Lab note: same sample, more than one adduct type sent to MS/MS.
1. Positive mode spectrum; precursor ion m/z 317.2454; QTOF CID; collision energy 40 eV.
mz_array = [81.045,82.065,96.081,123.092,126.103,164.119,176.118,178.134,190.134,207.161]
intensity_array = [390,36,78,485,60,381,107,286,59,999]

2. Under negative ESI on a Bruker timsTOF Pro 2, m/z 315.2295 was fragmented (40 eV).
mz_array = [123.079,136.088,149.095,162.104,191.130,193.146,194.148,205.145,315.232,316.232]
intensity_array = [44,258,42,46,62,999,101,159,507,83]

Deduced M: 316.2381 from 317.2454 as [M+H]+; 316.2368 from 315.2295 as [M-H]-.
Question: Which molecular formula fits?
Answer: C17H28N6
Question: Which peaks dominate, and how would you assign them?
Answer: from the [M+H]+ precursor, 207.161 C11H19N4+, 178.134 C10H16N3+, 164.119 C9H14N3+, 123.092 C7H11N2+, 81.045 C4H5N2+
Question: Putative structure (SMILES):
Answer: CC(C)c1nc(C2CCCCN2Cc2nccn2C(C)C)n[nH]1
